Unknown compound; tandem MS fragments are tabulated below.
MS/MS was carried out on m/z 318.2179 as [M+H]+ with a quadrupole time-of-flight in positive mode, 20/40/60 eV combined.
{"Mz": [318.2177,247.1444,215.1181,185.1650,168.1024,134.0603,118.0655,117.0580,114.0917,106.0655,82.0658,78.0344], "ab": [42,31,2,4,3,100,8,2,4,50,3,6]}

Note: [M+H]+ assumed; M = 318.2179 - 1.0073 = 317.2106 Da.
Only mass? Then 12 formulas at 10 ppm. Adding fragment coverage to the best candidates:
C18H27N3O2 +0.9 ppm, 100%
C11H27N9S -1.2 ppm, 44%
C13H28ClN7 +3.6 ppm, 64%
C11H24FN9O +5.8 ppm, 33%
C14H23N9 +9.4 ppm, 32%
Record: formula C18H27N3O2; mass accuracy +0.9 ppm; RDBE 7; chosen by fragment support.
Peak-by-peak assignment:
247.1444 C14H19N2O2+, loss of pyrrolidine (C4H9N)
134.0603 C8H8NO+, loss of C10H20N2O
118.0655 C8H8N+, loss of C10H20N2O2
106.0655 C7H8N+, loss of C11H20N2O2
78.0344 C5H4N+, loss of C13H24N2O2
Interpreted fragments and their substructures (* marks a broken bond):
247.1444 *CC1CC(OC)CN1C(=O)CCc1ccccn1
134.0603 *C(=O)CCc1ccccn1
106.0655 *CCc1ccccn1
78.0344 *c1ccccn1
Taken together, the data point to 1-[(2S,4S)-4-methoxy-2-[(pyrrolidin-1-yl)methyl]pyrrolidin-1-yl]-3-(pyridin-2-yl)propan-1-one (C18H27N3O2; COC1CC(CN2CCCC2)N(C(=O)CCc2ccccn2)C1).
